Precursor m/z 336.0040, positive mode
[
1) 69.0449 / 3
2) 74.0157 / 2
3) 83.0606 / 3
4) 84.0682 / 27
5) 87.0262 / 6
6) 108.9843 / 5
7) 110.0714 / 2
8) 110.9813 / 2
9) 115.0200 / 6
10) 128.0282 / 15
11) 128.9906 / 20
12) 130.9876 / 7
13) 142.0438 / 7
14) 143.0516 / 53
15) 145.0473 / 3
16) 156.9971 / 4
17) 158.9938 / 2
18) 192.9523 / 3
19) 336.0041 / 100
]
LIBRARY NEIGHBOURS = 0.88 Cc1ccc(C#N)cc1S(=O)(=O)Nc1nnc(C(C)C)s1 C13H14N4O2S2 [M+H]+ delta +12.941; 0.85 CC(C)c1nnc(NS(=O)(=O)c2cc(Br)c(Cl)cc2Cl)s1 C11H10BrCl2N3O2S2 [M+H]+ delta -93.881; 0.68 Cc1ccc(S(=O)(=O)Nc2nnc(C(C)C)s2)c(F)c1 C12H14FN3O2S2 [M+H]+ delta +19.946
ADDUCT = [M+H]+
FORMULA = C11H11ClFN3O2S2
FRAGMENTS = 142.0438 C5H8N3S+; 128.9906 C6H3ClF+; 128.0282 C4H6N3S+; 108.9843 C6H2Cl+
SMILES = CC(C)c1nnc(NS(=O)(=O)c2cc(F)ccc2Cl)s1
INSTRUMENT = Bruker timsTOF Pro 2
COLLISION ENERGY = stepped 20/40/60 eV
CCS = 167.7
